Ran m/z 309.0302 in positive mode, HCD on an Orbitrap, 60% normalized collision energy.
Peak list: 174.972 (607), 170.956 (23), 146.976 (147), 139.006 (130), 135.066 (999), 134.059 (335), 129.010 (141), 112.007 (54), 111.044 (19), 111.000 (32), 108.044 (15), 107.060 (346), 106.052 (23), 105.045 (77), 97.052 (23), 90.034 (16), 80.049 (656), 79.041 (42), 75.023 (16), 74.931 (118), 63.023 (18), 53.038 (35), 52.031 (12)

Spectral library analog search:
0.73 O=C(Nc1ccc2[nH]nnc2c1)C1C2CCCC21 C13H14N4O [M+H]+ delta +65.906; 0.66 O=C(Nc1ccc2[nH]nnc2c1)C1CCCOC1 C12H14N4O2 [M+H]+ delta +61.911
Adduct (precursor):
[M+H]+
Neutral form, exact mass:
308.0232
Which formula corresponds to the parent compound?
C13H10Cl2N4O
Any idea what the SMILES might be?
Oc1c(Cl)cc(Cl)cc1CNc1ccc2n[nH]nc2c1
